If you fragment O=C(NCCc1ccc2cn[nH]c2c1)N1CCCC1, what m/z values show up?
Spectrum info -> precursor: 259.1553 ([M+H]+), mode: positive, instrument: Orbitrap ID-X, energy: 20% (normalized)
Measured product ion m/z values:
- Big peaks (above 30% of base peak): 72.0804 98.0596
- Mid-size peaks (5-30%): 145.0757 259.1554
- Small peaks (below 5%): 55.0540
